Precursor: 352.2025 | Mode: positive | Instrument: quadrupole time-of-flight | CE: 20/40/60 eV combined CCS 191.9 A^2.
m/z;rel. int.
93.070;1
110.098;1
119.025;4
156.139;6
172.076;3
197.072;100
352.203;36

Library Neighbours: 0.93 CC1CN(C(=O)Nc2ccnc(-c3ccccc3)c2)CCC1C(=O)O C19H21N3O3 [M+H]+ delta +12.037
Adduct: [M+H]+
Neutral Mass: 351.1947
Candidate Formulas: C21H25N3O2 (+1.6 ppm), C18H29ClF3N (+3.3 ppm), C11H26FN9OS (-3.7 ppm); 34 CHNOPSFCl formulas within 10 ppm
Formula: C21H25N3O2
Rdbe: 11
Groups: urea, benzene ring, pyridine, piperidine
Smiles: O=C(Nc1ccnc(-c2ccccc2)c1)N1CCCC2(CCOCC2)C1
